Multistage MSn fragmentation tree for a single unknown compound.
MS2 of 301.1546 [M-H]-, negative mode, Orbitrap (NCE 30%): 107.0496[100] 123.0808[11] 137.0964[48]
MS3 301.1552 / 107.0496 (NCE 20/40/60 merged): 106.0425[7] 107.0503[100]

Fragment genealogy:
C17H21N2O3-, minus C10H14N2O2 gives C7H7O-
formula	C17H22N2O3
smiles	Cc1ccccc1OCC(=O)NN=C1CC(=O)CC(C)(C)C1
